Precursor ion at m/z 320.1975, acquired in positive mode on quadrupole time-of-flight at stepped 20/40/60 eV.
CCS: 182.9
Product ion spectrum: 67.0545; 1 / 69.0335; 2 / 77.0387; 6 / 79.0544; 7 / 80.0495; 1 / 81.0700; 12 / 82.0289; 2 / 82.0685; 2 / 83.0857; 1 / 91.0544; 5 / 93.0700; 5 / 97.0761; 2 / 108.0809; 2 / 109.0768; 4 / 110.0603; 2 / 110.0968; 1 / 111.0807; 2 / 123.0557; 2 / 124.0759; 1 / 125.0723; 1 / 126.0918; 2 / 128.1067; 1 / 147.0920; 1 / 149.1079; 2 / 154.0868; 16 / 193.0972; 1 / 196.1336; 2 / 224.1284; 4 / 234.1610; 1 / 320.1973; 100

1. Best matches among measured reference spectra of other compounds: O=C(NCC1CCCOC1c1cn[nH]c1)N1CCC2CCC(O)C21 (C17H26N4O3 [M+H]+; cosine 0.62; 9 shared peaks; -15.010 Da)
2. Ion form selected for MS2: [M+H]+
3. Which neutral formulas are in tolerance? C10H25N9OS (-0.2 ppm), C17H25N3O3 (+2.0 ppm), C12H23F2N7O (-9.4 ppm); 16 CHNOPSFCl formulas within 10 ppm
4. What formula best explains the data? C17H25N3O3
5. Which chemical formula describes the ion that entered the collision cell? C17H26N3O3+
6. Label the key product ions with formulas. 154.0868 C8H12NO2+, 93.0700 C7H9+, 81.0700 C6H9+, 79.0544 C6H7+, 77.0387 C6H5+
7. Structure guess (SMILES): Cc1c(C2OCCC2C(=O)N2CC3(CCCOC3)C2)cnn1C
